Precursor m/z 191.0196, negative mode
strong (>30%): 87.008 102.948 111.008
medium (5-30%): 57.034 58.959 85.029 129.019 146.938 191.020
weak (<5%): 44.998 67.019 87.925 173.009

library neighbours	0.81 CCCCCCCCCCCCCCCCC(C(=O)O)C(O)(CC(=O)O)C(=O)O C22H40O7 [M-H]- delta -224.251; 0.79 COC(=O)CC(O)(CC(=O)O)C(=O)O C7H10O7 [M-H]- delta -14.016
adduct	[M-H]-
formula	C6H8O7
class	Organic acids and derivatives > Carboxylic acids and derivatives > Tricarboxylic acids and derivatives
np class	Fatty acids > Fatty Acids and Conjugates > Hydroxy fatty acids
name	citric acid
smiles	O=C(O)CC(O)(CC(=O)O)C(=O)O
reported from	Caenorhabditis elegans, Aronia melanocarpa, Vaccinium macrocarpon and others
instrument	Orbitrap ID-X
collision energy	NCE 20/30 merged
